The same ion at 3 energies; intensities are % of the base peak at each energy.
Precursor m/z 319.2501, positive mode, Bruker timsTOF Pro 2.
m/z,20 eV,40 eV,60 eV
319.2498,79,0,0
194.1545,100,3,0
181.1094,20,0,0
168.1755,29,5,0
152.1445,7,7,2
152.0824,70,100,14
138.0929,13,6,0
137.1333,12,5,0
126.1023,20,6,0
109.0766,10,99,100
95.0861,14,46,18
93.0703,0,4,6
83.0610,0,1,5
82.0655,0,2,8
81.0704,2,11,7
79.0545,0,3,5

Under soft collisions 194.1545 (C12H20NO+) leads; under hard collisions 109.0766 (C6H9N2+) leads.
1. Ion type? [M+H]+
2. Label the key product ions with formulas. 194.1545 C12H20NO+, 181.1094 C8H13N4O+, 168.1755 C11H22N+, 152.0824 C7H10N3O+, 138.0929 C8H12NO+, 137.1333 C10H17+, 126.1023 C6H12N3+, 109.0766 C6H9N2+
3. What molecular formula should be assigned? C18H30N4O
4. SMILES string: CC(C)C1N(C(=O)NCCc2cnn(C)c2)CC12CCCCC2
